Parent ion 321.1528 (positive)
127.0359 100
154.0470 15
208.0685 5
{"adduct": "[M+H]+", "formula": "C16H18F2N4O", "precursor_ion": "C16H19F2N4O+", "fragments": "208.0685 C10H8F2N3+, 127.0359 C7H5F2+", "smiles": "CC(C)C(=O)N1CCn2c(Cc3c(F)cccc3F)nnc2C1", "name": "1-{3-[(2,6-difluorophenyl)methyl]-5H,6H,7H,8H-[1,2,4]triazolo[4,3-a]pyrazin-7-yl}-2-methylpropan-1-one", "instrument": "Bruker timsTOF Pro 2", "collision_energy": "60 eV", "ccs": "172.9"}
